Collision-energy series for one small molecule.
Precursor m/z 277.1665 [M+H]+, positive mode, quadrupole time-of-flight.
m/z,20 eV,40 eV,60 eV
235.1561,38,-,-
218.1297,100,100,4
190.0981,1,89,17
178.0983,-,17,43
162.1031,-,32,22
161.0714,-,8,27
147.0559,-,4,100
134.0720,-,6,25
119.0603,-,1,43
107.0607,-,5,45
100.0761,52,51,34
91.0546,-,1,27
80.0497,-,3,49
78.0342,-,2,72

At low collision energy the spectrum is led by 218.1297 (C12H16N3O+); at high energy, 147.0559 (C8H7N2O+) takes over.
1. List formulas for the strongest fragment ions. 235.1561 C12H19N4O+; 218.1297 C12H16N3O+; 190.0981 C10H12N3O+; 178.0983 C9H12N3O+; 162.1031 C9H12N3+; 161.0714 C9H9N2O+; 147.0559 C8H7N2O+; 134.0720 C7H8N3+
2. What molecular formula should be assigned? C14H20N4O2
3. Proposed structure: CCc1nn(CCCNC(C)=O)c(=O)c(C#N)c1CC
4. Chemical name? N-[3-(5-cyano-3,4-diethyl-6-oxo-1,6-dihydropyridazin-1-yl)propyl]acetamide
